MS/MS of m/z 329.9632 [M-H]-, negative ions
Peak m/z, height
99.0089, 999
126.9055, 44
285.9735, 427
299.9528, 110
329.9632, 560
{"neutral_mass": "330.9705", "formula": "C11H10INO3", "fragments": "299.9528 C10H7INO2-; 285.9735 C10H9INO-; 126.9055 I-; 99.0089 C4H3O3-", "groups": "carboxylic acid, lactam, benzene ring", "smiles": "O=C(O)C1CC(=O)N(c2ccc(I)cc2)C1", "name": "1-(4-iodophenyl)-5-oxopyrrolidine-3-carboxylic acid", "instrument": "Orbitrap ID-X", "collision_energy": "NCE 20%"}
